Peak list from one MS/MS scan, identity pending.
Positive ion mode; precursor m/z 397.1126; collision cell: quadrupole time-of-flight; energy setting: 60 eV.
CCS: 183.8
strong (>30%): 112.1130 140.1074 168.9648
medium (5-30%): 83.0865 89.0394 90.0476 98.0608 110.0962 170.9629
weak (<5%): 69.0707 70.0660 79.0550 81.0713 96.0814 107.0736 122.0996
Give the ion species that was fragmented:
[M+H]+
Q: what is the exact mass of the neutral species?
396.1049
Q: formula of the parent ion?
C18H26BrN2O3+
Which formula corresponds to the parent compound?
C18H25BrN2O3
Structural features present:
carboxylic acid, amide, tertiary amine, benzene ring, piperidine, aryl bromide
Proposed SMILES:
C1C(C(=O)N(CCC(=O)O)Cc2cccc(Br)c2)CCN(C)C1C
